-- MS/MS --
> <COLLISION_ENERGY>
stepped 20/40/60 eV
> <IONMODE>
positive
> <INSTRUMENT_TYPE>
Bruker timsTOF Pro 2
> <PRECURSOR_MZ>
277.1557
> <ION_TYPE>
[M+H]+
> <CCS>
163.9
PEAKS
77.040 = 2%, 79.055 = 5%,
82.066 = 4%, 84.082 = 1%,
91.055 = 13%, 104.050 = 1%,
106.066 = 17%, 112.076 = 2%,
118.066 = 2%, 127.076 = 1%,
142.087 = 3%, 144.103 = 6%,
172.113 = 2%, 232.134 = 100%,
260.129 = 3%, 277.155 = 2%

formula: C15H20N2O3
smiles: COC(=O)C1CCN(C(=O)C(N)c2ccccc2)CC1
name: methyl 1-(2-amino-2-phenylacetyl)piperidine-4-carboxylate
